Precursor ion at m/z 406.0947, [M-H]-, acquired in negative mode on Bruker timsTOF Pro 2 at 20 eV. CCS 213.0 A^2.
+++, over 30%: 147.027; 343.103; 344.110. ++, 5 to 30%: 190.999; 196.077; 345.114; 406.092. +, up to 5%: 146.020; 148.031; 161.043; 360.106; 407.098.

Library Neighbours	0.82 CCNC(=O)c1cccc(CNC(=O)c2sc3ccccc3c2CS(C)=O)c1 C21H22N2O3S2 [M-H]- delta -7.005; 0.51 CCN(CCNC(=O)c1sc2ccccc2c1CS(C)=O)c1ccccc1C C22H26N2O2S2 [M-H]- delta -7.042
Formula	C23H21NO2S2
Smiles	c1cccc2sc(C(=O)NC(C)c3ccc4ccccc4c3)c(CS(C)=O)c12
